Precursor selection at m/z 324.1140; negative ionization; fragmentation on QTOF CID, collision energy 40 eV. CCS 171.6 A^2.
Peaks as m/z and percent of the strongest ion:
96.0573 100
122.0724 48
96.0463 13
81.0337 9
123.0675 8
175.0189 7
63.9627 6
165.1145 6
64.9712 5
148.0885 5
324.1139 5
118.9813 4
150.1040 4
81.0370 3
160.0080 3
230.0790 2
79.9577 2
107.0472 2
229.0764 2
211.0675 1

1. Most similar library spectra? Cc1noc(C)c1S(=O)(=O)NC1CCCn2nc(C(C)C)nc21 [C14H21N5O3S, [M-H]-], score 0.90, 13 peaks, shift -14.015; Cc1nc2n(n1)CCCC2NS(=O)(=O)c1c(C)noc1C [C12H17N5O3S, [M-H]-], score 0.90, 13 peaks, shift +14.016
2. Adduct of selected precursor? [M-H]-
3. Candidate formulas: C13H16F5N3O (-0.2 ppm), C14H25Cl2NO3 (+0.4 ppm), C13H19N5O3S (+1.3 ppm), C7H19ClF3N7O2 (-8.6 ppm), C10H21Cl2N7O (+8.7 ppm); 46 CHNOPSFCl formulas within 10 ppm
4. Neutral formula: C13H19N5O3S
5. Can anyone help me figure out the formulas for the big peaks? 123.0675 C5H7N4-, 122.0724 C6H8N3-, 96.0573 C4H6N3-, 96.0463 C5H6NO-, 81.0337 C5H5O-
6. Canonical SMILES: CCc1nc2n(n1)CCCC2NS(=O)(=O)c1c(C)noc1C
